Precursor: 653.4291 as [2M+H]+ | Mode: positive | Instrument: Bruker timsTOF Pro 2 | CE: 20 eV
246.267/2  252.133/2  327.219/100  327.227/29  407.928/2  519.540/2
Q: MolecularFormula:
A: C19H26N4O
